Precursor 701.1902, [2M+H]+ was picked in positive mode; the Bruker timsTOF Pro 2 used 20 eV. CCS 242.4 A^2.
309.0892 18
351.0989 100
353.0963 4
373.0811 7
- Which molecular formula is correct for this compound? C14H17F3N2O3S
